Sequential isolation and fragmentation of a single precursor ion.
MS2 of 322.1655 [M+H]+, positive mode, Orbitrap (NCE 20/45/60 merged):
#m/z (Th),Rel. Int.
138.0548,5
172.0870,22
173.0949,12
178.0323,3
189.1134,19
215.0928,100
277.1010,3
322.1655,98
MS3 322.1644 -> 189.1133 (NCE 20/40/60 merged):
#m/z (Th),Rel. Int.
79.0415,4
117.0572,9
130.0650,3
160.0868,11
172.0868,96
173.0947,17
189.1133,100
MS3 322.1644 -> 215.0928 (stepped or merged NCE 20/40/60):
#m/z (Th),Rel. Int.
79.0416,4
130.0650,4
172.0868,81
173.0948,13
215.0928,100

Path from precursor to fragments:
C18H20N5O+ -(C8H7NO)-> C10H13N4+
C18H20N5O+ -(C7H9N)-> C11H11N4O+
formula: C18H19N5O
smiles: n1c(-c2ccncc2)cc(CNC(=O)Nc2ccccc2C)n1C
